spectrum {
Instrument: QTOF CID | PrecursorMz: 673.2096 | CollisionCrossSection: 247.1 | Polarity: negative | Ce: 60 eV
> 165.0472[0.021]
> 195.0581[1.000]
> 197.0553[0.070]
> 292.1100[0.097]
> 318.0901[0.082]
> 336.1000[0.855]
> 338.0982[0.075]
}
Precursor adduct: [2M-H]-. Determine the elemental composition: C17H20ClNO4. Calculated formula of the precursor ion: C34H39Cl2N2O8-. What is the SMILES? c1(C2(CNC(=O)C3CC3C(=O)O)CCOCC2)cccc(Cl)c1.
